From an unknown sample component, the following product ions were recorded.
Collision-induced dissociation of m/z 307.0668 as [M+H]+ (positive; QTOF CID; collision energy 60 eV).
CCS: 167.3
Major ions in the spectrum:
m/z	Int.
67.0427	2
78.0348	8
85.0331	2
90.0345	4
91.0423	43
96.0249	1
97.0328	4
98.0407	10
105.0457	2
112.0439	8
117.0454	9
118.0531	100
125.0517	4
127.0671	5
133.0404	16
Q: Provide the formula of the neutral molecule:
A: C13H11FN4O2S
Q: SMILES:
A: CN(c1ncccc1F)S(=O)(=O)c1c[nH]c2ncccc12
Q: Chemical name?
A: N-(3-fluoropyridin-2-yl)-N-methyl-1H-pyrrolo[2,3-b]pyridine-3-sulfonamide
